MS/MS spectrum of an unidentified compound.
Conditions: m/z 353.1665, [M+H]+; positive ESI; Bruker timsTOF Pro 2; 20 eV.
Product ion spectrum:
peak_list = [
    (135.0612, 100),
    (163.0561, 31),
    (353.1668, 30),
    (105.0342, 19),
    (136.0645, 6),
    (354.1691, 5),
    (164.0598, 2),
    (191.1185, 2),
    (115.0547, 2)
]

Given [M+H]+, one obtains M = 353.1665 - 1.0073 = 352.1592 Da.
Elemental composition C21H21FN2O2 (+1.5 ppm, RDBE 12), picked from 59 formulas within 10 ppm.
Candidate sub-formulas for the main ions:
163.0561 C10H8FO+, loss of C11H14N2O
135.0612 C9H8F+, loss of C12H14N2O2
Fragment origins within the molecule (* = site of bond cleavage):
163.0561 *C(=O)C1(c2ccc(F)cc2)CC1
135.0612 *C1(c2ccc(F)cc2)CC1
The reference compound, O=C(c1ccccc1)N1CCN(C(=O)C2(c3ccc(F)cc3)CC2)CC1, has the formula C21H21FN2O2.
